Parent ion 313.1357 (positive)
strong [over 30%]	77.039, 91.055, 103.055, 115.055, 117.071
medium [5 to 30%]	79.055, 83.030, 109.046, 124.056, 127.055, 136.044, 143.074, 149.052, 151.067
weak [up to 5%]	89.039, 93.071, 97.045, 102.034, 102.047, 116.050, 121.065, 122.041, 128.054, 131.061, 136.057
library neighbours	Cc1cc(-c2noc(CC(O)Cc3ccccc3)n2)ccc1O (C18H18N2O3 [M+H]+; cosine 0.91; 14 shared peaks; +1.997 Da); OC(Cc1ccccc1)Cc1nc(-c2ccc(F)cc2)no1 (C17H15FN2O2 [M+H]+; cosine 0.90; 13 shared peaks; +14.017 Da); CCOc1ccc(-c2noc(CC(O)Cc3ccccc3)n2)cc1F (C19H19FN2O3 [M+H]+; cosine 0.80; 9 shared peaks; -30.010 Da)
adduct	[M+H]+
neutral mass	312.1274
formula	C18H17FN2O2
precursor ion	C18H18FN2O2+
name	1-[3-(2-fluoro-4-methylphenyl)-1,2,4-oxadiazol-5-yl]-3-phenylpropan-2-ol
smiles	Cc1ccc(-c2noc(CC(O)Cc3ccccc3)n2)c(F)c1
instrument	Bruker timsTOF Pro 2
collision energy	60 eV
ccs	166.5
